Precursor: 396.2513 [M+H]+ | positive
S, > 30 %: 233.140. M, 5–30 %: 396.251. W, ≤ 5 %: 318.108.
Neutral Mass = 395.2434
Formula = C21H29N7O
Fragments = 233.140 C12H17N4O+
Groups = amide; tertiary amine; pyridine; piperazine; pyrimidine
Smiles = CCN1CCN(c2ncc(C(=O)N3CCN(c4ccccn4)CC3)c(C)n2)CC1
Instrument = Orbitrap ID-X
Collision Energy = NCE 15
